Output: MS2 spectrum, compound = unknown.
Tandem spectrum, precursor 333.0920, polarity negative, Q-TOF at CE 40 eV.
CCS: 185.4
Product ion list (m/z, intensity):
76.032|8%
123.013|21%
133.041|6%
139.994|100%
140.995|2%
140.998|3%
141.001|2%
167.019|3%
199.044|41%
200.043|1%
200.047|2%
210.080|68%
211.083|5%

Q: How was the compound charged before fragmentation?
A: [M-H]-
Q: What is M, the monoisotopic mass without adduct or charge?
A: 334.0987
Q: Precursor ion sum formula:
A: C16H17N2O4S-
Q: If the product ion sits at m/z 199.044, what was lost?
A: C7H6N2O
Q: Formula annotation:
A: C16H18N2O4S
Q: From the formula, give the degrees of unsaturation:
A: 9
Q: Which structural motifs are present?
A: amide, methoxy, benzene ring, pyridine
Q: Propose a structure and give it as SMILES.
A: COCCS(=O)(=O)c1ccc(C(=O)Nc2cccc(C)n2)cc1
